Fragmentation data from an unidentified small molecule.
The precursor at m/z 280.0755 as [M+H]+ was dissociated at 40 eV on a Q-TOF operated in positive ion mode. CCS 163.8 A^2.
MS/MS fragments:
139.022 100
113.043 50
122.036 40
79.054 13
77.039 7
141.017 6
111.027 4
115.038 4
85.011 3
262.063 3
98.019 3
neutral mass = 279.0678
formula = C12H13N3O3S
rdbe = 8
groups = carboxylic acid; amide; thiophene; pyrazole
name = 2-[3-(3,5-dimethylthiophene-2-amido)-1H-pyrazol-1-yl]acetic acid
smiles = Cc1cc(C)c(C(=O)Nc2ccn(CC(=O)O)n2)s1
